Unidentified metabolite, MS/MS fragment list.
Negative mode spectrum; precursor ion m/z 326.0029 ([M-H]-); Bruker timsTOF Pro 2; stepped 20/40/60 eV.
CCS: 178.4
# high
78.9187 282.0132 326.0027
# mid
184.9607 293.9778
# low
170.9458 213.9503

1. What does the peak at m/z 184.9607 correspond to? C7H6BrO-
2. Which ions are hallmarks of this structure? 78.9187 = bromide
3. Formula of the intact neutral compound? C13H14BrNO4
4. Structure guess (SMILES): COc1cc(Br)ccc1C(=O)N1CCC(C(=O)O)C1
